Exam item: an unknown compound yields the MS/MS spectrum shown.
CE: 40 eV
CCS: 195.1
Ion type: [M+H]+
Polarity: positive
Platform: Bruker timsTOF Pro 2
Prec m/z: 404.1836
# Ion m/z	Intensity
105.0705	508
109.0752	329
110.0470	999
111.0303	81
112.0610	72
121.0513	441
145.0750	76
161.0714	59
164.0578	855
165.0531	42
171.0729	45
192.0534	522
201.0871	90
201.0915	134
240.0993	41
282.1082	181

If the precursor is [M+H]+, then M = 404.1836 - 1.0073 = 403.1763 Da.
101 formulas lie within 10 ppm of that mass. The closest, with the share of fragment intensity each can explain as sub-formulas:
C18H22FN7O3 -1.2 ppm, 100%
C21H21N7O2 +1.6 ppm, 100%
C19H26N5O3P -2.5 ppm, 100%
C11H28ClFN9O2P -3.2 ppm, 96%
Parsimony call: C21H21N7O2 (+1.6 ppm, RDBE 15) beats C18H22FN7O3, which covers the fragments equally but needs more heteroatom kinds.
Which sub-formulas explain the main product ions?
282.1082 C13H12N7O+, loss of C8H10O
161.0714 C9H9N2O+, loss of C12H13N5O
145.0750 C9H9N2+, loss of C12H13N5O2
110.0470 C3H4N5+, loss of C18H18N2O2
109.0752 C6H9N2+, loss of C15H13N5O2
105.0705 C8H9+, loss of C13H13N7O2
Observed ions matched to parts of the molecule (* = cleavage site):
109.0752 *Nc1ccc(N*)cc1
105.0705 *C(C)c1ccccc1
What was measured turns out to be CC(Nc1ccc(NC(=O)CCc2nc(-c3nnc[nH]3)no2)cc1)c1ccccc1, i.e. C21H21N7O2.
